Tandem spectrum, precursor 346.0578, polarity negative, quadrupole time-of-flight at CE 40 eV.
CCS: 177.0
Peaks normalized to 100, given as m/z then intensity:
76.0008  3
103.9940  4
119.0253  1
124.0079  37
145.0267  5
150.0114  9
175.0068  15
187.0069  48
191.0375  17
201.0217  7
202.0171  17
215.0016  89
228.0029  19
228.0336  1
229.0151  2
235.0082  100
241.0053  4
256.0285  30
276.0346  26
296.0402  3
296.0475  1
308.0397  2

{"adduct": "[M-H]-", "formula": "C14H13ClF3N3O2", "smiles": "Cc1nn(-c2ccc(Cl)cc2)cc1C(=O)NC(CO)C(F)(F)F"}
